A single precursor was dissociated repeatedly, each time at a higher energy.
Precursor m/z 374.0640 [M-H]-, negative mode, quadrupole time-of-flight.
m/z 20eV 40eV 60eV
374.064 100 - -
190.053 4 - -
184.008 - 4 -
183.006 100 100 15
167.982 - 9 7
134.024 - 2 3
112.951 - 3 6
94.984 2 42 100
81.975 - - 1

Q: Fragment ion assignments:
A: 183.006 C7H7N2S2-
Q: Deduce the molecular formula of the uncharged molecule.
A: C17H17N3O3S2
Q: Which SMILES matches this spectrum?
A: O1CCCOc2ccc(NC(=O)c3cc4sc(N(C)C)nc4s3)cc21
